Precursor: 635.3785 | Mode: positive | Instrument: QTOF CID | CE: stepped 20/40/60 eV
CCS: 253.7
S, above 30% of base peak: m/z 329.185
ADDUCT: [2M+Na]+
NEUTRAL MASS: 306.1943
FORMULA: C17H26N2O3
PRECURSOR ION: C34H52N4NaO6+
FRAGMENTS: 329.185 C17H26N2NaO3+
